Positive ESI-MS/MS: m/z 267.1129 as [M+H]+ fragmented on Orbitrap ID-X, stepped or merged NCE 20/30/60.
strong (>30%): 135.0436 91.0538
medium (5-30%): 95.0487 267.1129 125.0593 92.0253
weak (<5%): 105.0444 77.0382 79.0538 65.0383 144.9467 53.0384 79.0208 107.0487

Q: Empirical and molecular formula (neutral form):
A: C16H14N2O2
Q: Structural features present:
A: methoxy; benzene ring
Q: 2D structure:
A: c1cc(-c2nc(Cc3ccccc3)no2)ccc1OC
